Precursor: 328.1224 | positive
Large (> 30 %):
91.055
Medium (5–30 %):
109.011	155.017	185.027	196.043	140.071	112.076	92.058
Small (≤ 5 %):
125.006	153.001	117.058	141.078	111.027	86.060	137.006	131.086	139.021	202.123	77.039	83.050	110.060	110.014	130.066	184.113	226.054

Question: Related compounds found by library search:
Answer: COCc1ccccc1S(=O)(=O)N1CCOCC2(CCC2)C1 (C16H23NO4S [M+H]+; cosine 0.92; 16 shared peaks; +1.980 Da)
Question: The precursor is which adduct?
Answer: [M+H]+
Question: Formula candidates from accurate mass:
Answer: C15H21NO5S (+3.3 ppm), C8H16ClF2N9O (+5.1 ppm), C10H22ClN5O3S (+5.9 ppm), C10H19F2N5O3S (-7.8 ppm), C8H13F4N9O (-8.5 ppm); 46 CHNOPSFCl formulas within 10 ppm
Question: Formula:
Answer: C15H21NO5S
Question: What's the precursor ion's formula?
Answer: C15H22NO5S+
Question: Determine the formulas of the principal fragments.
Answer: 196.043 C9H10NO2S+, 185.027 C8H9O3S+, 155.017 C7H7O2S+, 109.011 C6H5S+, 91.055 C7H7+
Question: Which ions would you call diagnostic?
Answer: 91.055 = benzyl/tropylium
Question: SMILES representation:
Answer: COCc1ccccc1S(=O)(=O)N1CCOC2(CCOC2)C1
Question: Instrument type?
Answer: Bruker timsTOF Pro 2
Question: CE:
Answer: 40 eV
